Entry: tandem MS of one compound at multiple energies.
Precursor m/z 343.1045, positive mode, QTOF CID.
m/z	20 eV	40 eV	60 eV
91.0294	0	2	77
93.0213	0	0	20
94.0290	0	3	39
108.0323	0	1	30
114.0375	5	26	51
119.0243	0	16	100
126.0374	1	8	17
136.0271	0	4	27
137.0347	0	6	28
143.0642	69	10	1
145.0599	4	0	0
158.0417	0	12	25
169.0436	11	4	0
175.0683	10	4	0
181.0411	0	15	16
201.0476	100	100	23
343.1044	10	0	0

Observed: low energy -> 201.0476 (C8H7F2N2O2+) base peak; high energy -> 119.0243 (C6H3N2O+) base peak.
{"adduct": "[M+H]+", "fragments": "201.0476 C8H7F2N2O2+, 181.0411 C8H6FN2O2+, 158.0417 C7H6F2NO+, 143.0642 C6H11N2S+, 137.0347 C6H5N2O2+, 136.0271 C6H4N2O2+, 126.0374 C6H8NS+, 119.0243 C6H3N2O+", "formula": "C14H16F2N4O2S", "smiles": "CC(CNC(=O)Nc1cccc(OCC(F)F)n1)c1nccs1", "name": "1-[6-(2,2-difluoroethoxy)pyridin-2-yl]-3-[2-(1,3-thiazol-2-yl)propyl]urea"}
